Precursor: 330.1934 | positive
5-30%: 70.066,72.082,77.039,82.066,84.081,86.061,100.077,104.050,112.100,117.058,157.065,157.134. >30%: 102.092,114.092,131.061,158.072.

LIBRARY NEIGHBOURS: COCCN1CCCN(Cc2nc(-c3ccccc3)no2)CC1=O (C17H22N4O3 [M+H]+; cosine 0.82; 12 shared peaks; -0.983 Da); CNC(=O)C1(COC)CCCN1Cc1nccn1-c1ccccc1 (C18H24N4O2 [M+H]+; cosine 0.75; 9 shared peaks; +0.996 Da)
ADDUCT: [M+H]+
FORMULA: C17H23N5O2
DIAGNOSTIC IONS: 77.039 = phenyl
GROUPS: lactam; methoxy; tertiary amine; benzene ring
SMILES: COCCN1CCCN(Cc2ncnn2-c2ccccc2)CC1=O
INSTRUMENT: Bruker timsTOF Pro 2
COLLISION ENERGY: 60 eV
CCS: 174.7
